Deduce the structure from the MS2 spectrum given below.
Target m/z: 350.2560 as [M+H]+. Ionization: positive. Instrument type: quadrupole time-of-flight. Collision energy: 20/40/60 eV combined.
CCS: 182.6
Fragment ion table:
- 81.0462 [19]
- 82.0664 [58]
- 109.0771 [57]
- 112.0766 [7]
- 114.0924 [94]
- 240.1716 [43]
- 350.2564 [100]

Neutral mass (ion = [M+H]+): 350.2560 - 1.0073 = 349.2487 Da.
11 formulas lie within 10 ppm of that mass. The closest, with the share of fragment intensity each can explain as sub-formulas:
C15H32FN5O3 -0.6 ppm, 100%
C16H36N3O3P -2.0 ppm, 100%
C18H31N5O2 +2.7 ppm, 100%
Rather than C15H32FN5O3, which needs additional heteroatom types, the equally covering C18H31N5O2 is selected (+2.7 ppm, RDBE 6).
Which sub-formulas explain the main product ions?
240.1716 C12H22N3O2+, loss of C6H10N2
114.0924 C6H12NO+, loss of C12H20N4O
112.0766 C6H10NO+, loss of C12H22N4O
109.0771 C6H9N2+, loss of C12H23N3O2
82.0664 C5H8N+, loss of C13H24N4O2
81.0462 C4H5N2+, loss of C14H27N3O2
Substructure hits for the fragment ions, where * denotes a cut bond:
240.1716 *N1CCCN(C(=O)C2CC(OC)CN2C)CC1
114.0924 *C1CC(OC)CN1C
112.0766 *C1CC(OC)CN1C
109.0771 *Cc1cnn(CC)c1
Identified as 1-[(1-ethyl-1H-pyrazol-4-yl)methyl]-4-[(2S,4S)-4-methoxy-1-methylpyrrolidine-2-carbonyl]-1,4-diazepane (C18H31N5O2); SMILES: CCn1cc(CN2CCCN(C(=O)C3CC(OC)CN3C)CC2)cn1
